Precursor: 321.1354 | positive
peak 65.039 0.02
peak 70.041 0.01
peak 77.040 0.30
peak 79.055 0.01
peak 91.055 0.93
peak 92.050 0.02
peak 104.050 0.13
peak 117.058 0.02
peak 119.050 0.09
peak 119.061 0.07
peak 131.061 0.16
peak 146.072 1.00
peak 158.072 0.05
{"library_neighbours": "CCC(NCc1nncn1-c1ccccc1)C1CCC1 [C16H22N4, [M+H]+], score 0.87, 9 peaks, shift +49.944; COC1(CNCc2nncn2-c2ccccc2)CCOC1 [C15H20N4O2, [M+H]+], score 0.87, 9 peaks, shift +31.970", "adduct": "[M+H]+", "neutral_mass": "320.1273", "formula": "C18H16N4O2", "diagnostic_ions": "91.055 = benzyl/tropylium, 77.040 = phenyl", "smiles": "c1cccc(-n2cnnc2CNC(=O)C2COc3ccccc32)c1", "instrument": "Bruker timsTOF Pro 2", "collision_energy": "60 eV", "ccs": "172.9"}
